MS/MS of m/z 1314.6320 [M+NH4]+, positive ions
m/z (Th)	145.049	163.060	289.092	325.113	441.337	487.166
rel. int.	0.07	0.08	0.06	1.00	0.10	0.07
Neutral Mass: 1296.5986
Formula: C60H96O30
Class: Prenol lipids / Terpene glycosides
Np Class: Terpenoids / Triterpenoids
Smiles: C1C=C2C3CC(C)(C)CCC3(C(=O)OC3OC(COC4OC(CO)C(O)C(O)C4OC4OC(CO)C(O)C(O)C4O)C(O)C(OC4OC(CO)C(O)C(O)C4O)C3O)CCC2(C)C2(C)CCC3C(C)(CCC(O)C3(C)C(=O)OC3OC(CO)C(O)C(O)C3O)C12
Main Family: Caryophyllaceae
Instrument: Orbitrap ID-X
Collision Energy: NCE 15%
